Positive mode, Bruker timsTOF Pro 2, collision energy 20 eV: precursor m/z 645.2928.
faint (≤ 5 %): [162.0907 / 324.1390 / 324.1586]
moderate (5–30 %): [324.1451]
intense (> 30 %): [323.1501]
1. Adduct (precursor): [2M+H]+
2. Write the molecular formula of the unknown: C18H18N4O2
3. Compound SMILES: O=C(NC1CCCOC1c1ccncc1)c1cn2ccccc2n1
